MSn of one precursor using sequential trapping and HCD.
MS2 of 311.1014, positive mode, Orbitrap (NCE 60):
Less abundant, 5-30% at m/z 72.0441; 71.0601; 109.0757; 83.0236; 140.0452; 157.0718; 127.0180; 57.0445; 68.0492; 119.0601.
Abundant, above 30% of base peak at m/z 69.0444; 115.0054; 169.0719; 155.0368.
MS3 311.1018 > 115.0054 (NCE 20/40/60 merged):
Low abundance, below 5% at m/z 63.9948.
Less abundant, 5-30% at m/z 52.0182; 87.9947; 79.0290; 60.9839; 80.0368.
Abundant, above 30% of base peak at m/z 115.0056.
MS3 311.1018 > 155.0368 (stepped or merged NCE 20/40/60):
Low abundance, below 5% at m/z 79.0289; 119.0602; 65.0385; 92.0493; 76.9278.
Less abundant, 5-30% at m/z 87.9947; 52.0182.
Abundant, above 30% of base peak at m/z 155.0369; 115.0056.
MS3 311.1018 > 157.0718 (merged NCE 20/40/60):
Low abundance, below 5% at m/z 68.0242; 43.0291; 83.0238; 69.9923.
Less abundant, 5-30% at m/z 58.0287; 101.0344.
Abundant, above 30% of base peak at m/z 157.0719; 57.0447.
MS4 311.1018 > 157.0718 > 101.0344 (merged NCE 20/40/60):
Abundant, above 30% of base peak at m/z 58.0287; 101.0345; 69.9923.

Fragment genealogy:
C12H16ClN6O2+ -(C8H12N4O2)-> C4H4ClN2+
C12H16ClN6O2+ -(C5H8N4O2)-> C7H8ClN2+
C12H16ClN6O2+ -(C7H7ClN2)-> C5H9N4O2+ -(C2H4N2)-> C3H5N2O2+
adduct	[M+H]+
formula	C12H15ClN6O2
smiles	COc1nc(OC)nc(N2CC(Cn3cc(Cl)cn3)C2)n1
